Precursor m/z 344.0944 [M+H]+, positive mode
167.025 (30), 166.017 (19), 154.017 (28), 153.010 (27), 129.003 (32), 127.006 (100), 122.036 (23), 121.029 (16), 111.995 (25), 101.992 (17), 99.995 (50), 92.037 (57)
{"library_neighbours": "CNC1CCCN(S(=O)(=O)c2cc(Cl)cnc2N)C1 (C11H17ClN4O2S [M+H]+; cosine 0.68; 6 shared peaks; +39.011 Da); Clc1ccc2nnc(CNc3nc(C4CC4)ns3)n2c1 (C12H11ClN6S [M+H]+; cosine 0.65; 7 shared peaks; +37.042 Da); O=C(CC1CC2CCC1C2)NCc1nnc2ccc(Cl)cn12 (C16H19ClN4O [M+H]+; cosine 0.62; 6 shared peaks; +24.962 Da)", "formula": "C13H18ClN5O2S", "rdbe": "7", "smiles": "O=S(=O)(NCc1nnc2ccc(Cl)cn12)N1CCCCCC1", "name": "N-({6-chloro-[1,2,4]triazolo[4,3-a]pyridin-3-yl}methyl)azepane-1-sulfonamide", "instrument": "Bruker timsTOF Pro 2", "collision_energy": "60 eV", "ccs": "175.4"}
